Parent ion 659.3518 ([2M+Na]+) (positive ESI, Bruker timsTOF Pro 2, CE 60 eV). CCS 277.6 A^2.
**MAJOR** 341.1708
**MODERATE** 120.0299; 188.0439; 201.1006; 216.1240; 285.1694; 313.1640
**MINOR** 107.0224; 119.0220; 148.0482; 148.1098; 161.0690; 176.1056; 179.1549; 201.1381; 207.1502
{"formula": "C15H22N6O2", "fragments": "341.1708 C15H22N6NaO2+, 120.0299 C4H2N5+, 107.0224 C3H4N2NaO+", "smiles": "Cc1nc(Cn2cc(C(=O)NCC3(C)CCCCC3)nn2)no1"}
